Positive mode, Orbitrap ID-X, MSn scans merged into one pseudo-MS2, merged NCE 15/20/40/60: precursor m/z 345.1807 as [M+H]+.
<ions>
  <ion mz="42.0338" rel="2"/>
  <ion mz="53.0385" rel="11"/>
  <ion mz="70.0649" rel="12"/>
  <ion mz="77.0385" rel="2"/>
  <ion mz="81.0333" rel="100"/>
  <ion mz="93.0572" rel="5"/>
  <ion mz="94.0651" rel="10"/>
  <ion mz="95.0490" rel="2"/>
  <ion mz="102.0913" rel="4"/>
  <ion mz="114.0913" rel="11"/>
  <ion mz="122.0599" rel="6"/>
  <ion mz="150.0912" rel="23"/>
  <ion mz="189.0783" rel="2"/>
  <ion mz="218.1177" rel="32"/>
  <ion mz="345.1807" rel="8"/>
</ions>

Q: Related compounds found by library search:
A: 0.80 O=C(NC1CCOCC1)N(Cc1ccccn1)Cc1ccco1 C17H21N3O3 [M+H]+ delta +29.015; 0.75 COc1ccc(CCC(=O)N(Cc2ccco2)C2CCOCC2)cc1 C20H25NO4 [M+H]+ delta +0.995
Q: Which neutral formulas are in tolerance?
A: C19H24N2O4 (-0.5 ppm), C9H22F2N8O4 (+0.6 ppm), C16H25FN2O5 (-3.9 ppm), C12H21F5N6 (-4.0 ppm), C19H27ClF2O (+4.6 ppm); 25 CHNOPSFCl formulas within 5 ppm
Q: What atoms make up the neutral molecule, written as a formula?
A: C19H24N2O4
Q: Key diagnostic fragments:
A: 77.0385 = phenyl
Q: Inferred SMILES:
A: CCOc1ccccc1NC(=O)N(Cc1ccco1)C1CCOCC1
